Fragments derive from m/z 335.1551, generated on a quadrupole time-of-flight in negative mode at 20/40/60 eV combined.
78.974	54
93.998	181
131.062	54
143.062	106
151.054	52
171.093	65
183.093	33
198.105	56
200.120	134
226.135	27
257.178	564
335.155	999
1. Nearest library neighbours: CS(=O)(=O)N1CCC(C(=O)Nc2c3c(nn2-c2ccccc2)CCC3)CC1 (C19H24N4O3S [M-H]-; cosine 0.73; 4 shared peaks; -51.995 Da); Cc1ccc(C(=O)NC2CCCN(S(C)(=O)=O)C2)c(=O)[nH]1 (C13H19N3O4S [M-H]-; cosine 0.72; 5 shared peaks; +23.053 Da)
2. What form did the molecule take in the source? [M-H]-
3. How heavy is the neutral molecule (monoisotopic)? 336.1620
4. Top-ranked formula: C16H24N4O2S
5. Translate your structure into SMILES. CS(=O)(=O)NCCCN1CCCC(c2nc3ccccc3[nH]2)C1
